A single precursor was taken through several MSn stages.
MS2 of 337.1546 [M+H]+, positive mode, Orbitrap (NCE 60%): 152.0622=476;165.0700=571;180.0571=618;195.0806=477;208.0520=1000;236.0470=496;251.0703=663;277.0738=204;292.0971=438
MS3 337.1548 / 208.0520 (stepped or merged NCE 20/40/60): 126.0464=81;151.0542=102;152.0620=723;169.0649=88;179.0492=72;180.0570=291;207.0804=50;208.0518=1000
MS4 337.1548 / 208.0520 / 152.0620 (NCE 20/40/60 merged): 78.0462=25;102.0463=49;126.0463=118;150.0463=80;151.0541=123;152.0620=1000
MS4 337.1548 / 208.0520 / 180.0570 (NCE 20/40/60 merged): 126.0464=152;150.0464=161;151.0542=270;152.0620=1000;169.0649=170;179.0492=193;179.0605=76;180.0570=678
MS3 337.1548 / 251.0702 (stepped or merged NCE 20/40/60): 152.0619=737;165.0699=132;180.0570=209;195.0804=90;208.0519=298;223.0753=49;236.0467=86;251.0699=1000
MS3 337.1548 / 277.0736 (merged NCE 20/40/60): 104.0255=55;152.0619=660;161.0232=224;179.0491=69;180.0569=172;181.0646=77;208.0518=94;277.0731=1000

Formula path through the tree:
C20H21N2O3+, minus C6H13N2O gives C14H8O2+, minus C2O2 gives C12H8+
C20H21N2O3+, minus C6H13N2O gives C14H8O2+, minus CO gives C13H8O+
C20H21N2O3+, minus C4H10N2 gives C16H11O3+
C20H21N2O3+, minus C3H10N gives C17H11NO3+
FORMULA	C20H20N2O3
CLASS	Carbonyl compounds
SMILES	COc1ccc2occ(C(=O)c3ccc(N=C(C)N(C)C)cc3)c2c1
